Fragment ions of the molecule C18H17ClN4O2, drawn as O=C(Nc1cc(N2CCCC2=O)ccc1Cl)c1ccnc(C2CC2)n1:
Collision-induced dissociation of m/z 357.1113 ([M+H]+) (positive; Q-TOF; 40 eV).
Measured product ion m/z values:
strong (>30%): 119.0611
medium (5-30%): 92.0502 339.1015
weak (<5%): 194.0373 209.0483 237.0432
Collision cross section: 181.5
